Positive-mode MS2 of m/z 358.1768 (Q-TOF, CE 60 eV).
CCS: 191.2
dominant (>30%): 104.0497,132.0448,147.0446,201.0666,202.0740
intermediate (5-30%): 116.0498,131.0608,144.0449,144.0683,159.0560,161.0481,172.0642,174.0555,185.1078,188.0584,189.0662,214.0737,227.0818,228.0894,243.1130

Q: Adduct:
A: [M+H]+
Q: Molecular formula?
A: C19H23N3O4
Q: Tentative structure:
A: CCCC(NC(=O)C1CCOC1)c1nc(-c2ccc3c(c2)OCO3)c[nH]1
